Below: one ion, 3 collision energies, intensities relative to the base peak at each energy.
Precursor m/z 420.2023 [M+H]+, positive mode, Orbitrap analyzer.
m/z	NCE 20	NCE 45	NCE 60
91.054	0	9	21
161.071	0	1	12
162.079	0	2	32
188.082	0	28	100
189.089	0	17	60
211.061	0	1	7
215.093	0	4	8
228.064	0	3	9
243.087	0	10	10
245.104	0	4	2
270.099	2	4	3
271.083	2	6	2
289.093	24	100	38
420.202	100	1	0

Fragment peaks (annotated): 243.087 C12H11N4O2+, 91.054 C7H7+
So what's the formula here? C23H25N5O3
Enter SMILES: COc1ccc(N2CCn3c2nnc(C(=O)NC(C)CCc2ccccc2)c3=O)cc1
